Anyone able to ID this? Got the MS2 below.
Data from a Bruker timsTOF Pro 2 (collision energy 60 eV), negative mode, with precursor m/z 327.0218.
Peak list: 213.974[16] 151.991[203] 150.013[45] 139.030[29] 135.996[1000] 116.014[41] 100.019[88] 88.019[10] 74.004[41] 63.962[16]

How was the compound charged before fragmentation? [M-H]-
So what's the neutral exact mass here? 328.0285
State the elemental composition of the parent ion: C13H12ClN2O4S-
Formula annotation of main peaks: 135.996 C7H3ClN-, 100.019 C7H2N-
Ion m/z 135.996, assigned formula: C7H3ClN-
m/z 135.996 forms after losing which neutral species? C6H9NO4S
Which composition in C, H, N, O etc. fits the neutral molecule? C13H13ClN2O4S
Determine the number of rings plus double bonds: 8
Which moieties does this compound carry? carboxylic acid, nitrile, sulfonamide, benzene ring, aryl chloride
Compound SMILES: N#Cc1cc(Cl)ccc1S(=O)(=O)N(CC(=O)O)C1CCC1
